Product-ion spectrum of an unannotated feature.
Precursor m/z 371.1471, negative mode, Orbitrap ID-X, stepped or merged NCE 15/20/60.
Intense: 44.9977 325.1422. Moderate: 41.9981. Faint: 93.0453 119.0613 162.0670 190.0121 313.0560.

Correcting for [M+HCOO]-, the parent compound comes out at 371.1471 - 44.9982 = 326.1489 Da.
We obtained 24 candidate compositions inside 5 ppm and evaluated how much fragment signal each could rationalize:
C16H18N6O2 -0.7 ppm, 97%
C16H26N2OS2 +0.7 ppm, 95%
C13H19FN6O3 -4.2 ppm, 97%
Coverage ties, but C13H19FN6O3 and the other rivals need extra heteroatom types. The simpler C16H18N6O2 is right (-0.7 ppm; RDBE 11).
MS2 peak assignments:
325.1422 C16H17N6O2-, loss of formic acid from the adduct (CH2O2)
162.0670 C8H8N3O-, loss of C9H11N3O3
93.0453 C5H5N2-, loss of C12H14N4O4
41.9981 CNO-, loss of C16H19N5O3; cyanate
Observed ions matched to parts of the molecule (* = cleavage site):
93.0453 *c1cncnc1C
With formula C16H18N6O2, the structure that explains the spectrum is Cc1ncncc1C(=O)N1CCN(c2ncccc2C(N)=O)CC1.
